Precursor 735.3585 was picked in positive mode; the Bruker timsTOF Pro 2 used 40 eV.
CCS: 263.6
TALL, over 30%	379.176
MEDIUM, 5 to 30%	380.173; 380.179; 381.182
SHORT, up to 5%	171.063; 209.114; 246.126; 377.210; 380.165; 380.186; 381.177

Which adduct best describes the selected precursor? [2M+Na]+
Computed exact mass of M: 356.1848
Anyone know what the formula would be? C19H24N4O3
functional_groups: amide, lactam, furan, imidazole
Top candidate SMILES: CN(Cc1ccco1)C(=O)C1CCC(=O)N(C2CC2)C1c1nccn1C
